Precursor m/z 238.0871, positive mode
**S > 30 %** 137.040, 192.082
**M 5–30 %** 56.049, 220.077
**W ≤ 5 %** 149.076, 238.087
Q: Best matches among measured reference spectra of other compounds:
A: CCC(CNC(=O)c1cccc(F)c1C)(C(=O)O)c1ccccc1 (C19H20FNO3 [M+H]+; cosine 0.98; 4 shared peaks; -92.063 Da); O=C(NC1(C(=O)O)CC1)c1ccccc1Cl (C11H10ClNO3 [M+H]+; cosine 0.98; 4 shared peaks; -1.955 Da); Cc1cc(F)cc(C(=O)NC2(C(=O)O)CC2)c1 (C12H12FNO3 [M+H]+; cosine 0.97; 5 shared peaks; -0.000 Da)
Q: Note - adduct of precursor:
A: [M+H]+
Q: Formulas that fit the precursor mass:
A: C10H14F3NS (-0.3 ppm), C8H11N7S (+0.7 ppm), C12H12FNO3 (-1.3 ppm), C15H11NO2 (+3.6 ppm); 8 CHNOPSFCl formulas within 5 ppm
Q: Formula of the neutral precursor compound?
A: C12H12FNO3
Q: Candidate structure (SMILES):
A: Cc1ccc(F)c(C(=O)NC2(C(=O)O)CC2)c1
Q: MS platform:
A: Orbitrap ID-X
Q: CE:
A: 20% (normalized)
